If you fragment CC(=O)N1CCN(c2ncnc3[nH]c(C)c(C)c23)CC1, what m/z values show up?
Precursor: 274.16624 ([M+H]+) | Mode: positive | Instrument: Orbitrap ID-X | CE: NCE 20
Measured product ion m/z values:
major [above 30% of base peak] | 274.16617
moderate [5-30%] | 189.11342; 232.15567
